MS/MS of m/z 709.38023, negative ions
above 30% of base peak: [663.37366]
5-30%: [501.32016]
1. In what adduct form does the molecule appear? [M+HCOO]-
2. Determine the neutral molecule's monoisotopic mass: 664.3823
3. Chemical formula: C36H56O11
4. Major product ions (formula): 663.37366 C36H55O11-, 501.32016 C30H45O6-
5. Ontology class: Lipids and lipid-like molecules > Prenol lipids > Terpene glycosides
6. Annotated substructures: carboxylic acid; ester; alcohol; glycoside
7. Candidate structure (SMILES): CC1CCC2(C(=O)OC3OC(CO)C(O)C(O)C3O)CCC3(C)C(=CCC4C5(C)CCC(O)C(C)(C(=O)O)C5CCC43C)C2C1(C)O
8. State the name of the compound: Ilexsaponin A1
9. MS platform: Orbitrap ID-X
10. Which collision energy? NCE 20%
